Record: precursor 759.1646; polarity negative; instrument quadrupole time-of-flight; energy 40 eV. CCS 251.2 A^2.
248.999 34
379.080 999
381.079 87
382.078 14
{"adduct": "[2M-H]-", "neutral_mass": "380.0864", "formula": "C17H20N2O4S2", "fragments": "248.999 C7H9N2O4S2-", "smiles": "c1cc2c(cc1C)CCC2NS(=O)(=O)c1cccc(S(=O)(=O)NC)c1"}
